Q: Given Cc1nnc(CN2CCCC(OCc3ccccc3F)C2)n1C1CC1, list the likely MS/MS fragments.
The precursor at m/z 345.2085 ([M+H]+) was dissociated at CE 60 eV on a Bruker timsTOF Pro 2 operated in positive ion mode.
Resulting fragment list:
> 30 % | 109.045
5–30 % | 83.030; 98.097
≤ 5 % | 70.066; 96.081
